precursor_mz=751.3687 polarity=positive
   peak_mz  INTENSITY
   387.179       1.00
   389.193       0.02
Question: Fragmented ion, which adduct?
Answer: [2M+Na]+
Question: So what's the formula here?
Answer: C21H24N4O2
Question: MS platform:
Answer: Bruker timsTOF Pro 2
Question: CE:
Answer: 40 eV
Question: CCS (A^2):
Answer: 285.8
